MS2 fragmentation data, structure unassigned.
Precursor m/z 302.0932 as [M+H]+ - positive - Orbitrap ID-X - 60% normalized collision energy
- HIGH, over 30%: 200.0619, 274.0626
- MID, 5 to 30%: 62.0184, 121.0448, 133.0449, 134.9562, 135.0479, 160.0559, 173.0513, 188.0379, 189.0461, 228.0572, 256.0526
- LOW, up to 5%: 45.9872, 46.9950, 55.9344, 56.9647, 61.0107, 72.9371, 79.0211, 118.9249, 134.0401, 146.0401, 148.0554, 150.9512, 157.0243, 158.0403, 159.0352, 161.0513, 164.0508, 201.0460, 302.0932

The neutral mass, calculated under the [M+H]+ assumption, is 302.0932 - 1.0073 = 301.0859 Da.
The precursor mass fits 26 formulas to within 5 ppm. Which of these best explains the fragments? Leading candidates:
C8H20N3O5PS -0.7 ppm, 85%
C15H12FN3O3 -1.1 ppm, 85%
C9H20ClN3O4S -1.3 ppm, 83%
Tied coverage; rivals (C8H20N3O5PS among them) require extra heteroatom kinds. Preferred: C15H12FN3O3, -1.1 ppm, RDBE 11.
Identify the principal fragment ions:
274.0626 C13H9FN3O3+, loss of ethylene (C2H4)
256.0526 C13H7FN3O2+, loss of ethanol (C2H6O)
228.0572 C12H7FN3O+, loss of C3H6O2
200.0619 C11H7FN3+, loss of C4H6O3
All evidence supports C15H12FN3O3 with the connectivity CCOC(=O)c1cn2cc(-c3ccc(F)cc3)[nH]c(=O)c2n1.
